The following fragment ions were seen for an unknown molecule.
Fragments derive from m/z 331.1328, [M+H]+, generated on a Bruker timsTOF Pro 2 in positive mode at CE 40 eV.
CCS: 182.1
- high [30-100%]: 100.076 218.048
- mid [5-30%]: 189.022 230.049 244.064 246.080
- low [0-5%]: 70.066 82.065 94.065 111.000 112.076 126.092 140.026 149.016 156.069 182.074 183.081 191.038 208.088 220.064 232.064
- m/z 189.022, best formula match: C10H6ClN2+
- Formula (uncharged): C17H19ClN4O
- Structure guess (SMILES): OC1CCN(C2CN(c3ccc(-c4ccccc4Cl)nn3)C2)C1
